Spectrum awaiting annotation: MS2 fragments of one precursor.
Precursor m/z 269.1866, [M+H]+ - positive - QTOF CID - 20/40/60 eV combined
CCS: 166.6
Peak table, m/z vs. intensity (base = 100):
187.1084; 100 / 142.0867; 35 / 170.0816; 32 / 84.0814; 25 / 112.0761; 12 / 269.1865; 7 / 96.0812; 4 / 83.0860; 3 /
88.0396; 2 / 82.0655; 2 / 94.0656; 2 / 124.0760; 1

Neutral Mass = 268.1787
Precursor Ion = C14H25N2O3+
Fragments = 187.1084 C8H15N2O3+; 170.0816 C8H12NO3+; 142.0867 C7H12NO2+; 112.0761 C6H10NO+; 96.0812 C6H10N+; 84.0814 C5H10N+; 83.0860 C6H11+
Diagnostic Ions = 84.0814 = tetrahydropyridinium (piperidine type)
Formula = C14H24N2O3
Rdbe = 4
Groups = amide; piperidine
Smiles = NC(=O)C1CCN(C(=O)COC2CCCCC2)CC1
